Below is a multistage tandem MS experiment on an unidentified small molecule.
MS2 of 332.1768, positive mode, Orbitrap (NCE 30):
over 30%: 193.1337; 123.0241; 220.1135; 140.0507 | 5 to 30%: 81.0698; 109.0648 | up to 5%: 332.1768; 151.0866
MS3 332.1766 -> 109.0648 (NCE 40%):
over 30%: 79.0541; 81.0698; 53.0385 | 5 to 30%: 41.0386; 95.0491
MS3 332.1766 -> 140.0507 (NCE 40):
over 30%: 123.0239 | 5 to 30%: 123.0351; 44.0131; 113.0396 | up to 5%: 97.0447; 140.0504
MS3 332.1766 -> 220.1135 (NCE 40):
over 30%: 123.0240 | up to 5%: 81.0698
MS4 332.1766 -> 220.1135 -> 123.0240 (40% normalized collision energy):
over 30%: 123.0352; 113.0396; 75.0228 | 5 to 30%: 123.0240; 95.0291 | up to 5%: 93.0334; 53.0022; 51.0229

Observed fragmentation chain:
C18H23FN3O2+ -(C11H14FN3O)-> C7H9O+
C18H23FN3O2+ -(C11H16N2O)-> C7H7FNO+
C18H23FN3O2+ -(C5H8N2O)-> C13H15FNO+ -(C6H11N)-> C7H4FO+
Question: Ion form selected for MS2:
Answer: [M+H]+
Question: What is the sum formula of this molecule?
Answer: C18H22FN3O2
Question: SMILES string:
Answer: n1c(C(C)C)noc1C1(NC(=O)c2ccccc2F)CCCCC1
Question: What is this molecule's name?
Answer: 2-FLUORO-N-{1-[3-(PROPAN-2-YL)-1,2,4-OXADIAZOL-5-YL]CYCLOHEXYL}BENZAMIDE
